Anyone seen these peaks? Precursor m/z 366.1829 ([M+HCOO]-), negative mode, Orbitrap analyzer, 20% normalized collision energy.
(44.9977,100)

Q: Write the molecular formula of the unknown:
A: C17H24FN3O2
Q: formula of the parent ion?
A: C18H25FN3O4-
Q: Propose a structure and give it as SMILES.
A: O=C(NCc1ccc(F)cc1)NCC1(N2CCOCC2)CCC1
